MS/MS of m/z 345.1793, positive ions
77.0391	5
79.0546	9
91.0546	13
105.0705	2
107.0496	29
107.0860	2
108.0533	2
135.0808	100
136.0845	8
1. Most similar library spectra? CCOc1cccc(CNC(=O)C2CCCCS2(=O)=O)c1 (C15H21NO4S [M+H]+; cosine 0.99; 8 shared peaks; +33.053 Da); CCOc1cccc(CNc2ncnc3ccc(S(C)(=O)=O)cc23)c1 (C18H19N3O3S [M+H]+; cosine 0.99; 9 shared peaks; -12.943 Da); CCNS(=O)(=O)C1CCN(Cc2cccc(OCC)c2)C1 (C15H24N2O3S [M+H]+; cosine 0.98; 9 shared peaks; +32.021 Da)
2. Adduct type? [M+H]+
3. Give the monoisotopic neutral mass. 344.1712
4. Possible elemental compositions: C17H23F3N2O2 (+2.5 ppm), C22H26ClF (+3.8 ppm), C22H23F3 (-9.2 ppm), C16H31ClF2OS (-9.3 ppm); 51 CHNOPSFCl formulas within 10 ppm
5. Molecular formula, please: C17H23F3N2O2
6. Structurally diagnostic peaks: 91.0546 = benzyl/tropylium; 77.0391 = phenyl
7. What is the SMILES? CCOc1cccc(CN2CC(NC(C)=O)CCC2C(F)(F)F)c1
8. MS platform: Bruker timsTOF Pro 2
9. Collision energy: 40 eV
10. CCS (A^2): 174.8
